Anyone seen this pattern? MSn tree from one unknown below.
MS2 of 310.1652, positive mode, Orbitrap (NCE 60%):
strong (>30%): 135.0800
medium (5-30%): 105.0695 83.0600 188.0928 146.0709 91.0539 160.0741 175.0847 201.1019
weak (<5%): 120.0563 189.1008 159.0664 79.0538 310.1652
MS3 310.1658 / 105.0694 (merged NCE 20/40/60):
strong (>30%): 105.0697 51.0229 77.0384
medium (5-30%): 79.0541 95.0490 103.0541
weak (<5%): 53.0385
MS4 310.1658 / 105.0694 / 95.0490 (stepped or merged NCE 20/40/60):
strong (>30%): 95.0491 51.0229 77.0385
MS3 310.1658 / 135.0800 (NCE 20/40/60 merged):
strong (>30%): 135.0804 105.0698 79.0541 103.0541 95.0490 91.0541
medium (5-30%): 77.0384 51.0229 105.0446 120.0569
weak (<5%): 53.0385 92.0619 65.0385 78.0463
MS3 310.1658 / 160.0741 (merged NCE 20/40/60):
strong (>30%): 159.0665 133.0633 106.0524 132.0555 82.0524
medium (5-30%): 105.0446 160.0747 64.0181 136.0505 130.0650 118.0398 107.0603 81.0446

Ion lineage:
C17H20N5O+, minus C9H11N5O gives C8H9+
C17H20N5O+, minus C8H9N5 gives C9H11O+
C17H20N5O+, minus C9H12NO gives C8H8N4+
1. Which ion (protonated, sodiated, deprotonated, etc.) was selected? [M+H]+
2. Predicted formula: C17H19N5O
3. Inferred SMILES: COc1cccc(CCNc2cc(-n3ccnc3C)ncn2)c1
